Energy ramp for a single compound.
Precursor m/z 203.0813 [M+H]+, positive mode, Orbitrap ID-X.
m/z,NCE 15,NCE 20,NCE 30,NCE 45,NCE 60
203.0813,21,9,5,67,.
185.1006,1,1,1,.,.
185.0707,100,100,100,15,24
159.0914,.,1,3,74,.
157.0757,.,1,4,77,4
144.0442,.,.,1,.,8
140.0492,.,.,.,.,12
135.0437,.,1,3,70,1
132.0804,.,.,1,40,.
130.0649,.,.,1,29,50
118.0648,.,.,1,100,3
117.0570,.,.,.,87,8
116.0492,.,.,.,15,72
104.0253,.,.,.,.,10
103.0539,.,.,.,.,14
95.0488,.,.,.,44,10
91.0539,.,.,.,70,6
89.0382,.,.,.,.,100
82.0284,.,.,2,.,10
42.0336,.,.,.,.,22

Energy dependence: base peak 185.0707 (C11H9N2O+) at low CE -> 89.0382 (C7H5+) at high CE.
1. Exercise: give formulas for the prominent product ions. 185.0707 C11H9N2O+; 159.0914 C10H11N2+; 157.0757 C10H9N2+; 140.0492 C10H6N+; 95.0488 C6H7O+; 89.0382 C7H5+
2. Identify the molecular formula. C11H10N2O2
3. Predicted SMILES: Cc1ccn(-c2ccccc2C(=O)O)n1
